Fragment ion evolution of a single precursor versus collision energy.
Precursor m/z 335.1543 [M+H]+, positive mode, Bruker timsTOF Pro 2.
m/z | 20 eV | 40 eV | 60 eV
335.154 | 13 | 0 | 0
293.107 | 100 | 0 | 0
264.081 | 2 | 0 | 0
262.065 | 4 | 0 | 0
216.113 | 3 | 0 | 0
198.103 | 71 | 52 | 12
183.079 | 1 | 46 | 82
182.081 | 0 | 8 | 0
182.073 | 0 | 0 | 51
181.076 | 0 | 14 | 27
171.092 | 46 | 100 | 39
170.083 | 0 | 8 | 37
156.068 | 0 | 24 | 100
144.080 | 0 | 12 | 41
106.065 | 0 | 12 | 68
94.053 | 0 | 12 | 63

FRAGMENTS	293.107 C13H17N4O2S+; 198.103 C12H12N3+; 181.076 C12H9N2+; 106.065 C7H8N+; 94.053 C5H6N2+
FORMULA	C16H22N4O2S
NAME	N,4-dimethyl-N-(propan-2-yl)-3-{[(pyrimidin-2-yl)methyl]amino}benzene-1-sulfonamide
SMILES	Cc1ccc(S(=O)(=O)N(C)C(C)C)cc1NCc1ncccn1
